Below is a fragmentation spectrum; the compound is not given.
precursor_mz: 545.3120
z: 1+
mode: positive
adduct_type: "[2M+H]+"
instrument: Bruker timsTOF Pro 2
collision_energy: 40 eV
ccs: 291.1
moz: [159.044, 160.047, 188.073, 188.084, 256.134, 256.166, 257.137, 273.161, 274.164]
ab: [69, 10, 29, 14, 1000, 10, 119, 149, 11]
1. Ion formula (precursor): C32H41N4O4+
2. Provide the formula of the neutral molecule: C16H20N2O2
3. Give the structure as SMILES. Cc1ccc2oc(C(=O)N3CCC(C)(N)CC3)cc2c1
